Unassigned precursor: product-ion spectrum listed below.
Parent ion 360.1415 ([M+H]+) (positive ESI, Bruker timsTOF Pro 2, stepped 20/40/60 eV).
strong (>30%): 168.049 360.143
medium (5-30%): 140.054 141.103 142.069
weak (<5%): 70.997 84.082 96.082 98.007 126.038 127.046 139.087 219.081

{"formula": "C15H25N3O3S2", "groups": "amide, sulfonamide, piperidine, thiazole", "smiles": "Cc1nc(C(C)C)sc1C(=O)N1CCCCC1CNS(C)(=O)=O"}
